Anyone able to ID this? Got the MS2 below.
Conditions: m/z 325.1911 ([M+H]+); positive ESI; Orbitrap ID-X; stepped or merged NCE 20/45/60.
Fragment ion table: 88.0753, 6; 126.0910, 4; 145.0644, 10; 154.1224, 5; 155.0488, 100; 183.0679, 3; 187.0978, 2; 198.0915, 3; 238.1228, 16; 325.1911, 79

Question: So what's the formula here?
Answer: C20H24N2O2
Question: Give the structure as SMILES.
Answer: N(CC1(N2CCOCC2)CCC1)C(=O)c1cccc2ccccc12
